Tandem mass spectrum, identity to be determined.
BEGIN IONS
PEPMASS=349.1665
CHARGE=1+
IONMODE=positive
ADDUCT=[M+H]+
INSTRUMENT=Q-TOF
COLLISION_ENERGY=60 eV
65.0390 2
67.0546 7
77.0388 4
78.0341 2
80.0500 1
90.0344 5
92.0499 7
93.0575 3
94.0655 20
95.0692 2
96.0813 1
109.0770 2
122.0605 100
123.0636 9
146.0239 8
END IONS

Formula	C20H20N4O2
Smiles	Cc1ccc(C(=O)Nc2ccccc2C(=O)NCc2cccnc2)n1C
